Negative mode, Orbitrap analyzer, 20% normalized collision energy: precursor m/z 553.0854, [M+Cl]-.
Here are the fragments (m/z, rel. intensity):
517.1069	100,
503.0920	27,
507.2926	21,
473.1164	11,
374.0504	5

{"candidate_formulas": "C27H20ClFN4O4 (+0.6 ppm), C15H23F5N2O12 (-2.2 ppm), C23H18F4N6O2S (+2.3 ppm), C17H34ClF2O7PS2 (+3.8 ppm), C25H17ClF2N8O (-4.2 ppm); 298 CHNOPSFCl formulas within 5 ppm", "formula": "C27H20ClFN4O4", "fragments": "517.1069 C27H19ClFN4O4-; 503.0920 C26H17ClFN4O4-; 473.1164 C26H19ClFN4O2-", "neutral_losses": "ClH (hydrogen chloride) to 517.1069", "class": "Organoheterocyclic compounds / Benzazepines", "name": "Alisertib", "smiles": "c1(C(=O)O)ccc(Nc2ncc3c(n2)-c2ccc(Cl)cc2C(c2c(F)cccc2OC)=NC3)cc1OC"}
